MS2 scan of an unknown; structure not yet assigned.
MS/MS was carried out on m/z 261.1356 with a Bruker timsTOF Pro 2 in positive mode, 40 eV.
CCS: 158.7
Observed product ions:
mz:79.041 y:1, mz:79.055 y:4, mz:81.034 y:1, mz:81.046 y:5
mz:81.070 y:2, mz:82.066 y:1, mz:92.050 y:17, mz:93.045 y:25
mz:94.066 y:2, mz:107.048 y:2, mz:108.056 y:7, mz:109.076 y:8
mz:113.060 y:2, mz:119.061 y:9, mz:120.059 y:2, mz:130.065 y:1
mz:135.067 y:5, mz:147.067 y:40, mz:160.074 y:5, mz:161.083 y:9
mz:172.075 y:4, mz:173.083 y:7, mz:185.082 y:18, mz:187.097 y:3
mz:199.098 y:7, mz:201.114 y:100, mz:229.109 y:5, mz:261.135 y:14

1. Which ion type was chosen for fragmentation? [M+H]+
2. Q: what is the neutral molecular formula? C13H16N4O2
3. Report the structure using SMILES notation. COC(=O)C1CCc2nnc(-c3ccc[nH]3)n2CC1
